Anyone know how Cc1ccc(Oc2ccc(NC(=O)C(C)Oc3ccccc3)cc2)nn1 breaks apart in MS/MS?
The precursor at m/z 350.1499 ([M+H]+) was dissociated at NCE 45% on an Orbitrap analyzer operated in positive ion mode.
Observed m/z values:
**Large, 30-100%** 121.064 147.067 202.097 228.113 256.108
**Medium, 5-30%** 119.073 146.060 187.086
